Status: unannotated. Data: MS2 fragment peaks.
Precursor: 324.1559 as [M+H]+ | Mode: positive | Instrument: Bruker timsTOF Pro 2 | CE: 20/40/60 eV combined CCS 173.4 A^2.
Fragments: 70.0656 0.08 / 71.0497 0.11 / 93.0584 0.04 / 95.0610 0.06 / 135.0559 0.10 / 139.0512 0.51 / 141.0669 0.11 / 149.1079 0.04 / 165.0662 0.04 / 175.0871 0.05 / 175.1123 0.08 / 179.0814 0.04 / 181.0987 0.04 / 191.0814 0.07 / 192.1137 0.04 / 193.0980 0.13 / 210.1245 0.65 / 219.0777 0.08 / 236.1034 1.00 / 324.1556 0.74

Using [M+H]+, the arithmetic 324.1559 - 1.0073 gives 323.1486 Da for M.
Accurate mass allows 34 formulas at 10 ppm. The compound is C15H21N3O5 (+1.6 ppm, 7 rings plus double bonds).
Interpreting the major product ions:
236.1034 C11H14N3O3+, loss of C4H8O2
219.0777 C11H11N2O3+, loss of C4H11NO2
210.1245 C10H16N3O2+, loss of C5H6O3
193.0980 C10H13N2O2+, loss of C5H9NO3
141.0669 C6H9N2O2+, loss of C9H13NO3
139.0512 C6H7N2O2+, loss of C9H15NO3
135.0559 C7H7N2O+, loss of C8H15NO4
71.0497 C4H7O+, loss of C11H15N3O4
70.0656 C4H8N+, loss of C11H14N2O5
Bond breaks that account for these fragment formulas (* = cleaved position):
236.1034 *C(=O)N1CCCC(c2cc(C(=O)O)n(C)n2)C1
210.1245 *N1CCCC(c2cc(C(=O)O)n(C)n2)C1
193.0980 *CCCC(C*)c1cc(C(=O)O)n(C)n1
141.0669 *C(*)c1cc(C(=O)O)n(C)n1
Match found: C15H21N3O5 / Cn1nc(C2CCCN(C(=O)OC3CCOC3)C2)cc1C(=O)O
